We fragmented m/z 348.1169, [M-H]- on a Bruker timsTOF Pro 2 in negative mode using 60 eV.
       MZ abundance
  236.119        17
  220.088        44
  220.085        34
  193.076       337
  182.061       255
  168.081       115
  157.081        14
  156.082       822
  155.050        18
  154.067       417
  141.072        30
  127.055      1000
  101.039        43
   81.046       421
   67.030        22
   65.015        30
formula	C17H17F2N3O3
smiles	Cn1ncc(C(=O)O)c1C(=O)NCC1(c2ccccc2)CC(F)(F)C1
